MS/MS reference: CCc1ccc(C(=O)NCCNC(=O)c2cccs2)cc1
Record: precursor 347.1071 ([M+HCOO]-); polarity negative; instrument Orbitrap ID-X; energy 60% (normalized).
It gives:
(41.9980 69) [CNO-]
(44.9977 100)
(82.9955 48) [C4H3S-]
